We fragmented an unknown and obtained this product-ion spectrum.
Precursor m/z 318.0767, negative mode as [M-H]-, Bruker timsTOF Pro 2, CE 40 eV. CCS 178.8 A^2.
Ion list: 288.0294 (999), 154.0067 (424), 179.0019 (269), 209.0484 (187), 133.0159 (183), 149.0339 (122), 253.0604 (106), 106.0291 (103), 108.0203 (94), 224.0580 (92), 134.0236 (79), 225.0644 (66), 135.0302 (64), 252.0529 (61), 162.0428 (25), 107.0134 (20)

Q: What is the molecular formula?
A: C14H14ClN5O2
Q: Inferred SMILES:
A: CCOc1ccc(CNc2nc(=O)c3cn[nH]c3[nH]2)cc1Cl
